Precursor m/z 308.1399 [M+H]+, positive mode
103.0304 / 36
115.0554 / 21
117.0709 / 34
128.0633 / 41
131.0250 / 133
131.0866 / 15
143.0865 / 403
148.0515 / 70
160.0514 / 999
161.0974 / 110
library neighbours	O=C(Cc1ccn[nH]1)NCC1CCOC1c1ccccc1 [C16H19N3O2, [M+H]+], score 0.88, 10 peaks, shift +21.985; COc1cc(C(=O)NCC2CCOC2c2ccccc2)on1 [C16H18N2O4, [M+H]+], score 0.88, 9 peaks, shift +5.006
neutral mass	307.1321
candidate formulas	C18H17N3O2 (+1.8 ppm), C16H22NO3P (-3.6 ppm), C13H17F4N3O (+6.0 ppm), C14H23ClFNO3 (-7.9 ppm), C15H21N3O2S (-9.2 ppm); 31 CHNOPSFCl formulas within 10 ppm
formula	C18H17N3O2
rdbe	12
smiles	N#Cc1ccc(C(=O)NCC2CCOC2c2ccccc2)nc1
instrument	Bruker timsTOF Pro 2
collision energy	20 eV
ccs	176.3
